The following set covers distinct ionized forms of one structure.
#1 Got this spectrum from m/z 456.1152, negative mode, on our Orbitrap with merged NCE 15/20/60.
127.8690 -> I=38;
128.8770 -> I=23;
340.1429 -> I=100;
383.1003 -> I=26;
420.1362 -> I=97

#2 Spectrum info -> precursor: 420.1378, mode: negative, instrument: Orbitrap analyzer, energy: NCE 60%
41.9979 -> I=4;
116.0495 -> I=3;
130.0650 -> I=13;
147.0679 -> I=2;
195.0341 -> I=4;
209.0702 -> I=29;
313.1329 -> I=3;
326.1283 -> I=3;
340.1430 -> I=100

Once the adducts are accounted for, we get 421.1458 from 456.1152 as [M+Cl]-, 421.1451 from 420.1378 as [M-H]-.
Q: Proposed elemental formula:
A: C23H23N3O3S
Q: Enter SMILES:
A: CS(=O)(=O)N1CCCc2cc(C(=O)Nc3ccc(Cc4ccncc4)cc3)ccc21
